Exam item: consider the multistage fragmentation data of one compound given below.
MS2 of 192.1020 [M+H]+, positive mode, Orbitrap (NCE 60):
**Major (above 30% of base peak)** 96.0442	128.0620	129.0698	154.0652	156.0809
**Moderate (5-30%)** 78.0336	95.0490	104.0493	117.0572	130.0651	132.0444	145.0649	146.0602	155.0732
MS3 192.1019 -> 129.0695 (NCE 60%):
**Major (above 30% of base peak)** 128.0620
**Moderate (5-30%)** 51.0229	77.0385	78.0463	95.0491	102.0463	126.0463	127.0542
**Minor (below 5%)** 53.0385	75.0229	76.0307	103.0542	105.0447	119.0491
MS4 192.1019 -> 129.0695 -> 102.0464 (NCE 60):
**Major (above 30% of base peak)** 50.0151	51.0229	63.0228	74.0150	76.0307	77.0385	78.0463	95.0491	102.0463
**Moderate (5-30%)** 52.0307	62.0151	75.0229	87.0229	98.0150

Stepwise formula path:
C11H14NO2+ -(CH5NO2)-> C10H9+ -(C2H3)-> C8H6+
Question: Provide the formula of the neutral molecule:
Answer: C11H13NO2
Question: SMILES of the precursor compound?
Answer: O=C(O)c1ccccc1N1CCCC1
